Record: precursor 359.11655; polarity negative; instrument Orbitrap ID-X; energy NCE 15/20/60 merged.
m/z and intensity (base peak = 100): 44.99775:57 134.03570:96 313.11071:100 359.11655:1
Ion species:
[M+HCOO]-
Formulas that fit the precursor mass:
C18H19ClN2O (-0.8 ppm), C16H15FN4O2 (+1.4 ppm), C10H21Cl2FN6 (-1.7 ppm); 20 CHNOPSFCl formulas within 5 ppm
Formula:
C16H15FN4O2
Structure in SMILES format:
O=C(CCn1ccn2nccc2c1=O)NCc1ccc(F)cc1
What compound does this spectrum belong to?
N-[(4-fluorophenyl)methyl]-3-{4-oxo-4H,5H-pyrazolo[1,5-a]pyrazin-5-yl}propanamide
